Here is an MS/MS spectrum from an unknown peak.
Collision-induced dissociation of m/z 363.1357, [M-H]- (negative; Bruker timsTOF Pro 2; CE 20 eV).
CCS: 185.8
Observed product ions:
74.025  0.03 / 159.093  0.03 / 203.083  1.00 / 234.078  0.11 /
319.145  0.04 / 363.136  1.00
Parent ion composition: C21H19N2O4-. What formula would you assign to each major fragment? 319.145 C20H19N2O2-; 234.078 C12H12NO4-; 203.083 C11H11N2O2-. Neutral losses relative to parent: CO2 (carbon dioxide) to 319.145. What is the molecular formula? C21H20N2O4. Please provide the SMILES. O=C(O)C(Cc1c[nH]c2ccccc12)NC(=O)C1CCOc2ccccc21.
